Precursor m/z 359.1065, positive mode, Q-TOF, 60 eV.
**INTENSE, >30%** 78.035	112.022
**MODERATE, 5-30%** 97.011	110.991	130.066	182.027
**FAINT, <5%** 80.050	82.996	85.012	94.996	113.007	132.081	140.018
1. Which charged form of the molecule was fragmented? [M+H]+
2. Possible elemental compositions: C18H18N2O4S (+1.4 ppm), C14H18N2O9 (-5.6 ppm), C9H17F3N8S2 (+6.3 ppm); 118 CHNOPSFCl formulas within 10 ppm
3. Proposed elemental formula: C18H18N2O4S
4. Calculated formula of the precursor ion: C18H19N2O4S+
5. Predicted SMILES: CC(=O)NCc1ccc(C(=O)N2Cc3ccccc3CC2C(=O)O)s1
